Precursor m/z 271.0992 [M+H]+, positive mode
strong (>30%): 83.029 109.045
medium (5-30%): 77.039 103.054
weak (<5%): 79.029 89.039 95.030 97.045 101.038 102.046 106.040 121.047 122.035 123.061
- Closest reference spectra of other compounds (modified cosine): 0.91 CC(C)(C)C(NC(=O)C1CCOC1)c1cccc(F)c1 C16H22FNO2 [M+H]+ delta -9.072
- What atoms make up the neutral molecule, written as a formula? C14H11FN4O
- Determine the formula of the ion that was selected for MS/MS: C14H12FN4O+
- Peak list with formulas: 109.045 C7H6F+, 103.054 C8H7+, 77.039 C6H5+
- Seeing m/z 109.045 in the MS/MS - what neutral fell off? C7H6N4O
- Best-matching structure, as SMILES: Fc1ccc(CCc2nc(-c3cnccn3)no2)cc1
- Name: 2-{5-[2-(4-fluorophenyl)ethyl]-1,2,4-oxadiazol-3-yl}pyrazine
- Which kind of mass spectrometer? Bruker timsTOF Pro 2
- Collision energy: 60 eV
- Collision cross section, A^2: 156.5
